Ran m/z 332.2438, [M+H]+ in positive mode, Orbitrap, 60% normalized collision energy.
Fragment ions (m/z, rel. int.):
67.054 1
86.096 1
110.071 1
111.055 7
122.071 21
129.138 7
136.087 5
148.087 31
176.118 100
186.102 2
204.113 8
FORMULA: C18H29N5O
NAME: 4-METHYL-2-[3-(4-PROPYLPIPERAZINE-1-CARBONYL)PIPERIDIN-1-YL]PYRIMIDINE
SMILES: CCCN1CCN(C(=O)C2CCCN(c3nccc(C)n3)C2)CC1
